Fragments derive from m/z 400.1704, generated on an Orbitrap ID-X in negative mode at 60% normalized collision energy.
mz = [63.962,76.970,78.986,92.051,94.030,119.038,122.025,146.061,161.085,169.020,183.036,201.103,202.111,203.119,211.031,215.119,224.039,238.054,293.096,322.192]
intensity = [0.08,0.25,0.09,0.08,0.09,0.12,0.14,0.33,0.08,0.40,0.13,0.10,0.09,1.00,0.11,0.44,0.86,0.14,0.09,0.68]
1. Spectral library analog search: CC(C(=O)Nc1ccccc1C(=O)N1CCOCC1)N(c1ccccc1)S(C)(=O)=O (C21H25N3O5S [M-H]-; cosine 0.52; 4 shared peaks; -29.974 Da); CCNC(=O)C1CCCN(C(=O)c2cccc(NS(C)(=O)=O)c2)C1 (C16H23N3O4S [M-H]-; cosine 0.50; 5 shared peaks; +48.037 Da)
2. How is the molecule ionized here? [M-H]-
3. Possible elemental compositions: C29H23NO (-0.7 ppm), C21H27N3O3S (+0.9 ppm), C21H25ClFN5 (-1.4 ppm), C16H22F3N7O2 (-2.6 ppm), C11H28N7O7P (-2.8 ppm); 51 CHNOPSFCl formulas within 5 ppm
4. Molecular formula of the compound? C21H27N3O3S
5. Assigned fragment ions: 322.192 C20H24N3O-, 224.039 C10H10NO3S-, 215.119 C13H15N2O-, 203.119 C12H15N2O-, 169.020 C7H7NO2S-
6. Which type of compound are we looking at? Carbonyl compounds
7. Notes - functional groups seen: ketone; tertiary amine; aniline nitrogen; sulfonamide; benzene ring; pyridine; piperidine
8. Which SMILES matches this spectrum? Cc1cccc(CCN2CCC(C(=O)c3ccc(NS(C)(=O)=O)cc3)CC2)n1
